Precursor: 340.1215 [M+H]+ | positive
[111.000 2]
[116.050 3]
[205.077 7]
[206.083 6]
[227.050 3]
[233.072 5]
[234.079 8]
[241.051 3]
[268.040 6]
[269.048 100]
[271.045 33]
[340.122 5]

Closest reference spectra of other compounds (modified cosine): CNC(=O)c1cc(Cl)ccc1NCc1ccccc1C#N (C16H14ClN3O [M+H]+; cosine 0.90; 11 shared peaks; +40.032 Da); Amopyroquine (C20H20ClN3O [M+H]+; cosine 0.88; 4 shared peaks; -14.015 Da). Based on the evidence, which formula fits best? C19H18ClN3O. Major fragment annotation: 269.048 C15H10ClN2O+, 206.083 C14H10N2+, 205.077 C14H9N2+. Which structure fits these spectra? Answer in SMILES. Clc1ccc(NCc2ccccc2C#N)c(C(=O)N2CCCC2)c1. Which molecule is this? 2-({[4-chloro-2-(pyrrolidine-1-carbonyl)phenyl]amino}methyl)benzonitrile. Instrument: Bruker timsTOF Pro 2. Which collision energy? 20/40/60 eV combined. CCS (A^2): 178.3.
